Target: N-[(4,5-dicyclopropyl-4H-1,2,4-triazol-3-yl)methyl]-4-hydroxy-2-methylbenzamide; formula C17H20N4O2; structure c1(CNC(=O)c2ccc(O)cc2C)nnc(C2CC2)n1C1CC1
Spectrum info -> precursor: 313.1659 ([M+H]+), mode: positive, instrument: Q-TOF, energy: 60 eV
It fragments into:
mz,intensity,formula
68.050,12,
77.039,83,C6H5+
79.055,30,C6H7+
82.040,2,
93.045,6,C5H5N2+
94.066,5,C6H8N+
107.050,100,C7H7O+
110.072,10,C5H8N3+
119.061,2,C7H7N2+
121.064,3,C8H9O+
122.072,6,C6H8N3+
134.071,5,C7H8N3+
135.045,63,C8H7O2+
137.083,3,C6H9N4+
147.081,3,
150.103,8,C8H12N3+
160.088,4,C9H10N3+
162.102,8,C9H12N3+
Collision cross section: 179.7
